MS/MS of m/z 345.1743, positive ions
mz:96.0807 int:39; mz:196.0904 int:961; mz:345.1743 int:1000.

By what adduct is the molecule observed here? [M+H]+. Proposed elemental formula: C18H24N4OS. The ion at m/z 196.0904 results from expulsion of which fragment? C9H11NO. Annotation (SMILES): Cc1nnc(C2CCN(CC(=O)Nc3ccc(C)c(C)c3)CC2)s1. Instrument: Orbitrap ID-X. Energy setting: NCE 20%.
